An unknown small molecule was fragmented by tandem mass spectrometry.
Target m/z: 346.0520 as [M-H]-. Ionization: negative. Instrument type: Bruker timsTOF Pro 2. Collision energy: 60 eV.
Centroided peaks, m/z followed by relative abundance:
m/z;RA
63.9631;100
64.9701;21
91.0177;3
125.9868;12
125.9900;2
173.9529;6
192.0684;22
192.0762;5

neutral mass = 347.0594
fragments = 192.0684 C7H14NO3S-, 63.9631 O2S-
formula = C14H18ClNO5S
rdbe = 6
smiles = CC1CCN(S(=O)(=O)c2cc(Cl)cc(C(=O)O)c2)CC(C)O1
